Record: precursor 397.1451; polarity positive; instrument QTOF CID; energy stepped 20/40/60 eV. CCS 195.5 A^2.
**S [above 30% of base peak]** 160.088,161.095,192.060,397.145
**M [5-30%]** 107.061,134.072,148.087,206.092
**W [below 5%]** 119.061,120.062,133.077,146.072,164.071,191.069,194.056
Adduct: [M+H]+
Precursor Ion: C19H21N6O2S+
Formula: C19H20N6O2S
Groups: methoxy, thioether, benzene ring, imidazole, pyrimidine
Smiles: COc1ccc(-c2nnc(SCc3cn4c(C)cc(C)nc4n3)[nH]2)c(OC)c1
Name: 3-(2,4-dimethoxyphenyl)-5-[({5,7-dimethylimidazo[1,2-a]pyrimidin-2-yl}methyl)sulfanyl]-4H-1,2,4-triazole
